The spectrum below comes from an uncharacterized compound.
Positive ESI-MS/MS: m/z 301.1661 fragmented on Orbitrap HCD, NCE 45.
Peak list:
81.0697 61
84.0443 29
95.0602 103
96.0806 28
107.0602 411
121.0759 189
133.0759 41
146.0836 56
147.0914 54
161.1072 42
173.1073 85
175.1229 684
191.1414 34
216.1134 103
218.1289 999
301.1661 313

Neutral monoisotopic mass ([M+H]+): 301.1661 - 1.0073 = 300.1588 Da
Filtering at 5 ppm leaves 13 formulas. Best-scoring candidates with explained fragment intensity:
C16H20N4O2 +0.7 ppm, 100%
C13H21FN4O3 -3.1 ppm, 59%
C11H21ClN8 +3.5 ppm, 96%
m/z 84.0443 -> C4H6NO+ (from C16H20N4O2); no match within C11H21ClN8.
The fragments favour C16H20N4O2 (+0.7 ppm; RDBE 9).
Fragment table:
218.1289 C12H16N3O+, loss of C4H5NO
216.1134 C12H14N3O+, loss of C4H7NO
175.1229 C11H15N2+, loss of C5H6N2O2
173.1073 C11H13N2+, loss of C5H8N2O2
121.0759 C7H9N2+, loss of C9H12N2O2
107.0602 C6H7N2+, loss of C10H14N2O2
95.0602 C5H7N2+, loss of C11H14N2O2
Candidate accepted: Cc1cc(C(=O)NCC2CCN(c3ccccn3)CC2)no1, C16H20N4O2.
